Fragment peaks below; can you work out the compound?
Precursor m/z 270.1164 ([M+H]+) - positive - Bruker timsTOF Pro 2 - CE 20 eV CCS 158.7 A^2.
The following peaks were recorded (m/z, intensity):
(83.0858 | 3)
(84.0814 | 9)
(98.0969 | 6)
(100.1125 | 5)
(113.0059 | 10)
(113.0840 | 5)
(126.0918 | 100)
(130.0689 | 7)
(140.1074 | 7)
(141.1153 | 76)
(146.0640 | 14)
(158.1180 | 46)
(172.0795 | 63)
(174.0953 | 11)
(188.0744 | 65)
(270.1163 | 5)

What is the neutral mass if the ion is [M+H]+? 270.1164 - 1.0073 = 269.1091 Da.
Tolerance 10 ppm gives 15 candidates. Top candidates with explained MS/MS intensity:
C13H19NO3S +2.1 ppm, 100%
C10H20FNO4S -2.2 ppm, 98%
C8H20ClN5OS +5.3 ppm, 72%
Candidate C13H19NO3S preferred (+2.1 ppm, RDBE 5); candidates such as C10H20FNO4S achieve the same coverage only with more heteroatom kinds.
Fragments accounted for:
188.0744 C8H14NO2S+, loss of C5H6O
172.0795 C8H14NOS+, loss of C5H6O2
146.0640 C6H12NOS+, loss of C7H8O2
141.1153 C8H15NO+, loss of C5H5O2S
140.1074 C8H14NO+, loss of C5H6O2S
130.0689 C6H12NS+, loss of C7H8O3
126.0918 C7H12NO+, loss of C6H8O2S
113.0059 C5H5OS+, loss of C8H15NO2
84.0814 C5H10N+, loss of C8H10O3S; tetrahydropyridinium (piperidine type)
The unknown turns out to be 2-[(2-methylfuran-3-yl)sulfinyl]-1-(4-methylpiperidin-1-yl)ethan-1-one; its formula is C13H19NO3S and its SMILES is Cc1occc1S(=O)CC(=O)N1CCC(C)CC1.
